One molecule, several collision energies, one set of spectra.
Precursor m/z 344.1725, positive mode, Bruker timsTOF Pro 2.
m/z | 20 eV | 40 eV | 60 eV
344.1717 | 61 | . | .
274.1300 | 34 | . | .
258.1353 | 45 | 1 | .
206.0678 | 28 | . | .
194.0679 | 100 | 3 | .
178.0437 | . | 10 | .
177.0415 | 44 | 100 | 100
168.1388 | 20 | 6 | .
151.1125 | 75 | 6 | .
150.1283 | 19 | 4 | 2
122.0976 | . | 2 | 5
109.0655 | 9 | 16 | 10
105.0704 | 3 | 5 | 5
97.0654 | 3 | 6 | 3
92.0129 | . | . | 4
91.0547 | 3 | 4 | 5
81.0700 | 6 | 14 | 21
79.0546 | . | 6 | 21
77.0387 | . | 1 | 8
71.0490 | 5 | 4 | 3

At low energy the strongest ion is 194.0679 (C7H8N5O2+), but at high energy 177.0415 (C7H5N4O2+) outgrows it.
{"adduct": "[M+H]+", "fragments": "274.1300 C13H16N5O2+; 258.1353 C13H16N5O+; 206.0678 C8H8N5O2+; 194.0679 C7H8N5O2+; 177.0415 C7H5N4O2+; 168.1388 C10H18NO+; 151.1125 C10H15O+; 150.1283 C10H16N+", "formula": "C17H21N5O3", "smiles": "Cn1cnc2c(C(=O)N3CC4(CCC4)C3C3CCCO3)n[nH]c2c1=O"}
